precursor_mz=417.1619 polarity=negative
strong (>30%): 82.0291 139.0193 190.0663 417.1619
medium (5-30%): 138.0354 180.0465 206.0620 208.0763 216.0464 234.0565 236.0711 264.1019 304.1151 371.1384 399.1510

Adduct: [M-H]-
Neutral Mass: 418.1693
Formula: C25H23FN2O3
Precursor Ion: C25H22FN2O3-
Fragments: 399.1510 C25H20FN2O2-, 264.1019 C17H14NO2-, 208.0763 C14H10NO-, 190.0663 C14H8N-, 82.0291 C4H4NO-
Neutral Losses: H2O (water) to 399.1510
Smiles: O=C(NCc1ccc(-c2ccccc2)cc1)C1CC(O)CN1C(=O)c1ccc(F)cc1
Instrument: Orbitrap ID-X
Collision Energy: 20% (normalized)
